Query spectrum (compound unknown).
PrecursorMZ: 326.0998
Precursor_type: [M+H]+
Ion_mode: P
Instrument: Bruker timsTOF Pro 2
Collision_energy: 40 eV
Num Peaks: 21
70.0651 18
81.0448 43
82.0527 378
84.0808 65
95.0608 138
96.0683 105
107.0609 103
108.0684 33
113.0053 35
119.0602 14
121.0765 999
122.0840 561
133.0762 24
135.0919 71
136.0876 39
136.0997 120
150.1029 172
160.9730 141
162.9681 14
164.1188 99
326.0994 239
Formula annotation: C14H19N3O2S2. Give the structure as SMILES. Cc1ccc(S(=O)(=O)N(C)CC2CCc3nccn3C2)s1.
